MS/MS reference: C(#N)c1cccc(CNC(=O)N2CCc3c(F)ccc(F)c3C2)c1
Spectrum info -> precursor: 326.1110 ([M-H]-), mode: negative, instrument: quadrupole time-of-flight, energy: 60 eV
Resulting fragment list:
113.0211|100
102.0355|87
93.0152|68
119.0311|52
148.0560|43
148.0604|10
148.0640|6
157.0378|5
Ion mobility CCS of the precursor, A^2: 178.0
